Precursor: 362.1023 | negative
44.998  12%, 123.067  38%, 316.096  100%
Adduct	[M+HCOO]-
Candidate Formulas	C15H16ClN5O (-0.8 ppm), C14H20ClNO5 (+3.5 ppm), C11H17FN5O3P (-3.8 ppm), C13H20NO6P (+4.0 ppm); 27 CHNOPSFCl formulas within 5 ppm
Formula	C15H16ClN5O
Precursor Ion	C16H17ClN5O3-
Fragments	316.096 C15H15ClN5O-, 123.067 C5H7N4-
Neutral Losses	CH2O2 (formic acid from the adduct) to 316.096
Groups	urea, benzene ring, aryl chloride
Smiles	O=C(NC1CCc2c(Cl)cccc21)N1CCn2cnnc2C1
Instrument	Orbitrap ID-X
Collision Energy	NCE 15%
